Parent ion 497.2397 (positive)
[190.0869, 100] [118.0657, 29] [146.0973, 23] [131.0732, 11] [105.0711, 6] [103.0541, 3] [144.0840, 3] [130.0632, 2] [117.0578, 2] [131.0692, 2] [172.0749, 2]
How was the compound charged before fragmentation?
[2M+H]+
What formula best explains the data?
C13H16N2O3
Annotated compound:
N-{1-[3-(2-oxo-1,3-oxazolidin-3-yl)phenyl]ethyl}acetamide
Inferred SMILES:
CC(=O)NC(C)c1cccc(N2CCOC2=O)c1
Instrument:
Bruker timsTOF Pro 2
Which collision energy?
60 eV
Collision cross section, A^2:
209.0
